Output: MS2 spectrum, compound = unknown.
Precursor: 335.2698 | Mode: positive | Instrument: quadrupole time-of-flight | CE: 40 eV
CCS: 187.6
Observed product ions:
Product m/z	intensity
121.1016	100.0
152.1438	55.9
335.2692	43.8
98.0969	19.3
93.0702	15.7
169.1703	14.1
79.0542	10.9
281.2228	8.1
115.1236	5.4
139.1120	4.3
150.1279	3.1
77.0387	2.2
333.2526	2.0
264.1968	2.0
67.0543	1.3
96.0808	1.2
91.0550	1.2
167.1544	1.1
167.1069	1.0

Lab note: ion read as [M+H]+, so M = 335.2698 - 1.0073 = 334.2625 Da.
Mass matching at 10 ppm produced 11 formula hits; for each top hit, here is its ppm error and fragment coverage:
C13H34N8S -0.6 ppm, 44%
C20H34N2O2 +1.5 ppm, 99%
C13H31FN8O +6.1 ppm, 42%
C18H33F3N2 +8.8 ppm, 40%
C16H30N8 +9.5 ppm, 93%
Since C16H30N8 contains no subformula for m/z 264.1968, and C20H34N2O2 yields C16H26NO2+, the latter is preferred.
Looks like C20H34N2O2 is the answer: fragments fit, +1.5 ppm, RDBE 5.
What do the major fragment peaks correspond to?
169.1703 C10H21N2+, loss of C10H14O2
152.1438 C10H18N+, loss of C10H17NO2
121.1016 C9H13+, loss of C11H22N2O2
98.0969 C6H12N+, loss of C14H23NO2
93.0702 C7H9+, loss of C13H26N2O2
Solution: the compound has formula C20H34N2O2 and SMILES O=C(NCC1CCN(CC2CC2)CC1)C1CC2CC(O)CC(C2)C1.
FYI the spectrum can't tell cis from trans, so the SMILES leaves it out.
